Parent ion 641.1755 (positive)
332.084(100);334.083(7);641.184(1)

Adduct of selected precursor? [2M+Na]+. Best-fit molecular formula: C14H16FN3O2S. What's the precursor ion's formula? C28H32F2N6NaO4S2+. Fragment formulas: 332.084 C14H16FN3NaO2S+. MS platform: Bruker timsTOF Pro 2. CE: 20 eV. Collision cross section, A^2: 244.0.
